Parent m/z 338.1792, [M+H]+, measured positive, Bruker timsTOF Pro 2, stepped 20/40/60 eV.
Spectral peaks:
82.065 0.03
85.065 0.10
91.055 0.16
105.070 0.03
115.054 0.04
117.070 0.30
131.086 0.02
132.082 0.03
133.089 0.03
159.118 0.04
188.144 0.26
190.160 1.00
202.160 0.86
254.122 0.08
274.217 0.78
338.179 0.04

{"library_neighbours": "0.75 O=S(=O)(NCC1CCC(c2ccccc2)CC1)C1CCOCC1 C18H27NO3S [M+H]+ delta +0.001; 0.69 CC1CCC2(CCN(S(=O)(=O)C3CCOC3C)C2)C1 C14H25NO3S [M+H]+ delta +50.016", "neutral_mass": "337.1712", "formula": "C18H27NO3S", "diagnostic_ions": "91.055 = benzyl/tropylium", "smiles": "CCC1CN(S(=O)(=O)C2CCOCC2)CCC1c1ccccc1"}
